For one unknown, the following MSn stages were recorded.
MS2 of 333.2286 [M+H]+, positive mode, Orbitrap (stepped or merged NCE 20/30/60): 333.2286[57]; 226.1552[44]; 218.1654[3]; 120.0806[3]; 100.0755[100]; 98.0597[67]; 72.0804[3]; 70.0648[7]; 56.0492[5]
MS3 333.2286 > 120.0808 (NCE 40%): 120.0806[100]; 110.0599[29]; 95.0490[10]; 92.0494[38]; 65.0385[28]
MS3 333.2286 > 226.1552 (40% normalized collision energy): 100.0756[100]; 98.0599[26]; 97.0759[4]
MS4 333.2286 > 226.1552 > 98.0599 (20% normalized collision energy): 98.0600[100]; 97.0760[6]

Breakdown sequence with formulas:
C18H29N4O2+ -(C10H19N3O2)-> C8H10N+
C18H29N4O2+ -(C7H9N)-> C11H20N3O2+ -(C6H12N2O)-> C5H8NO+
Elemental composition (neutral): C18H28N4O2
Can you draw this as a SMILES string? Cc1cccc(CCN2CCN(C(=O)CN3CCOCC3)CC2)n1
